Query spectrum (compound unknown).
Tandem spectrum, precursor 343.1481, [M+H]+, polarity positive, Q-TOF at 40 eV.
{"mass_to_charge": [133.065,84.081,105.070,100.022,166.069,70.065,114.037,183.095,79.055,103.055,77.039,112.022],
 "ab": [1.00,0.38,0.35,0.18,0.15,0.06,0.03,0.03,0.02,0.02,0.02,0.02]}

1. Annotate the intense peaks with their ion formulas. 166.069 C9H12NS+, 133.065 C9H9O+, 105.070 C8H9+, 100.022 C4H6NS+, 84.081 C5H10N+
2. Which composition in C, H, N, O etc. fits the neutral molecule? C19H22N2O2S
3. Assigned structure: Cc1csc(C2CCCCN2C(=O)C2CCOc3ccccc32)n1
